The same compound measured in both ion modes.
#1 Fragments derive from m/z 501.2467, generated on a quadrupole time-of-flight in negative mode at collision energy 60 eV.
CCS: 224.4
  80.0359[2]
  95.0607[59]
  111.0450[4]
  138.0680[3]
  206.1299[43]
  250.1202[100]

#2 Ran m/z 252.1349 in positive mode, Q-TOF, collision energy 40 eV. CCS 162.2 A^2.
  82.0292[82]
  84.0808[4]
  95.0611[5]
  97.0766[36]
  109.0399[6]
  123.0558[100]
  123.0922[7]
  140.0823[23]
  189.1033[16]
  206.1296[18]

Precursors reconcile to 251.1270 from 501.2467 as [2M-H]-, 251.1276 from 252.1349 as [M+H]+.
What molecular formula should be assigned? C12H17N3O3. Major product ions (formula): from the [M+H]+ precursor, 206.1296 C11H16N3O+, 140.0823 C6H10N3O+, 123.0558 C6H7N2O+, 97.0766 C5H9N2+, 82.0292 C4H4NO+. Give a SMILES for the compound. Cc1c(C(=O)NC2(C(=O)O)CCCC2)cnn1C.
